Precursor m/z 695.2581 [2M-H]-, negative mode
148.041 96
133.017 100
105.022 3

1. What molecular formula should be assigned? C17H20N2O6
2. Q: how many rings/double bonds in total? 9
3. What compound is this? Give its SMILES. COc1cc(C#N)ccc1OCC(=O)N(CC(=O)O)C1CCOCC1
4. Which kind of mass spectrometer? Bruker timsTOF Pro 2
5. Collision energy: 60 eV
6. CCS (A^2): 262.9
